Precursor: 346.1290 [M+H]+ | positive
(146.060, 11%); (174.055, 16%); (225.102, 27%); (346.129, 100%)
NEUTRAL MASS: 345.1226
FORMULA: C19H15N5O2
PRECURSOR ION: C19H16N5O2+
FRAGMENTS: 225.102 C14H13N2O+
RDBE: 15
SMILES: N#Cc1nccnc1OC1CCN(C(=O)c2nccc3ccccc23)C1
INSTRUMENT: Orbitrap ID-X
COLLISION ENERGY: 20% (normalized)
